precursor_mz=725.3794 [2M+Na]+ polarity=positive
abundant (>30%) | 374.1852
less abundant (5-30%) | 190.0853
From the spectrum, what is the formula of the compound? C21H25N3O2. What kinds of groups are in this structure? amide; lactam; benzene ring; pyridine. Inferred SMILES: O=C(CN1CCCCCCC1=O)NC(c1ccccc1)c1ccccn1. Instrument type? Bruker timsTOF Pro 2. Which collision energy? 60 eV. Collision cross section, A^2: 267.1.
